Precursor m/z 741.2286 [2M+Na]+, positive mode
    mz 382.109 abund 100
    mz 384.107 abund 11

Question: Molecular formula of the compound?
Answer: C19H21NO4S
Question: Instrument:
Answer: Bruker timsTOF Pro 2
Question: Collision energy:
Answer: 20 eV
Question: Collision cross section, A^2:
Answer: 250.9
